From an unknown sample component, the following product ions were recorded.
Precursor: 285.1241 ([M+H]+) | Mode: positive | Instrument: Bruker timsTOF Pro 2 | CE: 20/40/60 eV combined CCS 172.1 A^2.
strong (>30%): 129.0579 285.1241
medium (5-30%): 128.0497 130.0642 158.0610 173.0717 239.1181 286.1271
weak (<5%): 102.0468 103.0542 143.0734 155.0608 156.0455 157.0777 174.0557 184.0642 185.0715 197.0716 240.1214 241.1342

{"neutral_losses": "CO2 (carbon dioxide) to 241.1342; CH2O2 (formic acid (or H2O + CO)) to 239.1181", "formula": "C16H16N2O3", "smiles": "C1(CC(NC(=O)c2cccc3cnccc23)C(=O)O)CC1", "name": "3-cyclopropyl-2-[(isoquinolin-5-yl)formamido]propanoic acid"}
